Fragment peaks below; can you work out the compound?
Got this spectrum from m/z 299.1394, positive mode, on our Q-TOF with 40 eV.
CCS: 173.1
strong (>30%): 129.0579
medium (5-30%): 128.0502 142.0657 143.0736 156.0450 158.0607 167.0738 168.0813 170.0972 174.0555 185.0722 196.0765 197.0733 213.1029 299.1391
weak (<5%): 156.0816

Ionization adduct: [M+H]+
Based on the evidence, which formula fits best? C17H18N2O3
Propose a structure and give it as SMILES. CC(CN(C(=O)c1ccc2ncccc2c1)C1CC1)C(=O)O
Which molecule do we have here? 3-[N-cyclopropyl-1-(quinolin-6-yl)formamido]-2-methylpropanoic acid
